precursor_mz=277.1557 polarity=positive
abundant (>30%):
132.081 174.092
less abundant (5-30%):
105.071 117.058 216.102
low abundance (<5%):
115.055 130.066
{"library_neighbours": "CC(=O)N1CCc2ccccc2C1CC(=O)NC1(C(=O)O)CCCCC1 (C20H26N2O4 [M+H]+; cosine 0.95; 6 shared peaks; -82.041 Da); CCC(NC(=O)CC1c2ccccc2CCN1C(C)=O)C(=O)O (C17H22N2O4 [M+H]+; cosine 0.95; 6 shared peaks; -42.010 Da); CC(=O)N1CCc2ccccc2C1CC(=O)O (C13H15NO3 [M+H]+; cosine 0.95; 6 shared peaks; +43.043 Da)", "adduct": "[M+H]+", "neutral_mass": "276.1474", "candidate_formulas": "C12H21FN2O4 (-0.4 ppm), C14H25ClO3 (-2.9 ppm), C15H20N2O3 (+3.7 ppm), C12H24N2O3S (-8.5 ppm); 14 CHNOPSFCl formulas within 10 ppm", "formula": "C15H20N2O3", "fragments": "216.102 C13H14NO2+, 174.092 C11H12NO+, 132.081 C9H10N+", "smiles": "CC(=O)N1CCc2ccccc2C1CC(=O)NCCO", "name": "2-(2-acetyl-1,2,3,4-tetrahydroisoquinolin-1-yl)-N-(2-hydroxyethyl)acetamide", "instrument": "Bruker timsTOF Pro 2", "collision_energy": "20/40/60 eV combined", "ccs": "165.2"}
